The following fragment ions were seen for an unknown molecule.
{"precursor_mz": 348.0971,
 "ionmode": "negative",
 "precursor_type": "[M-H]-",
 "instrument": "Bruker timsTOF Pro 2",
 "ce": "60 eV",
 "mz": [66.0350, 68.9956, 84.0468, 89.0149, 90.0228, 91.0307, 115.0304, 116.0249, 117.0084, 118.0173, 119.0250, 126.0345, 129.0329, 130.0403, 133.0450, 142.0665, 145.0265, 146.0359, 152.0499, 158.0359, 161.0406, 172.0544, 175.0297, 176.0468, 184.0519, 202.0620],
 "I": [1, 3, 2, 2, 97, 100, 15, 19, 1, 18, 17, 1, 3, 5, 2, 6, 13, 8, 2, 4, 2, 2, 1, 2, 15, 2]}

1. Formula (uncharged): C17H14F3N3O2
2. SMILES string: N#Cc1cc(C(=O)N2CC(O)CC2c2ccccc2C(F)(F)F)c[nH]1
